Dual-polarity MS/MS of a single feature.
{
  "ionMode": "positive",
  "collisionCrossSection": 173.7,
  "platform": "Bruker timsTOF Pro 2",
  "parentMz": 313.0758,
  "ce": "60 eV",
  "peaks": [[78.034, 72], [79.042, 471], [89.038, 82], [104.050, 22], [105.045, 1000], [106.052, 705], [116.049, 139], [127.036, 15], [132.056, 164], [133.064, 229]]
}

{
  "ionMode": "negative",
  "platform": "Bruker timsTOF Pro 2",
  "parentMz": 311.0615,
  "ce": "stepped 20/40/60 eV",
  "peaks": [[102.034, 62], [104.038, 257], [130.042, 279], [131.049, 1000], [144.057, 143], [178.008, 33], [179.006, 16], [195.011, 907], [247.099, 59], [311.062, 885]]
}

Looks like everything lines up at 312.0685 from 313.0758 as [M+H]+; 312.0688 from 311.0615 as [M-H]- neutral.
FORMULA: C15H12N4O2S
FRAGMENTS: from the [M+H]+ precursor, 132.056 C7H6N3+; 116.049 C8H6N+; 89.038 C7H5+
SMILES: N#Cc1ccccc1CS(=O)(=O)Nc1ccc2[nH]ncc2c1
